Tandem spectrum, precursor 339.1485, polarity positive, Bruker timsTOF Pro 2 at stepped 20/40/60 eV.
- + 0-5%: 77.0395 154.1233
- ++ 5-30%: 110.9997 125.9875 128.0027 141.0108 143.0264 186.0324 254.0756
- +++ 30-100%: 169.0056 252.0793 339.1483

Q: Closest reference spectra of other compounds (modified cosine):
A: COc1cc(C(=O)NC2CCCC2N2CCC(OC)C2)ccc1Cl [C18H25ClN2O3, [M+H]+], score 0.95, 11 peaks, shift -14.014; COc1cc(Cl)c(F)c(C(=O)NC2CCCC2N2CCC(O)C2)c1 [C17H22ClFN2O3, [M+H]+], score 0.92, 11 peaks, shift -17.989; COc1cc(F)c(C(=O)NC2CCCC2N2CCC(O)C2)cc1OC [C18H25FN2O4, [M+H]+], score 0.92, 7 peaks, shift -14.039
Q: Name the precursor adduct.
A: [M+H]+
Q: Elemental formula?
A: C17H23ClN2O3
Q: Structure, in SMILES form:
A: COc1cc(C(=O)NC2CCCC2N2CCC(O)C2)ccc1Cl
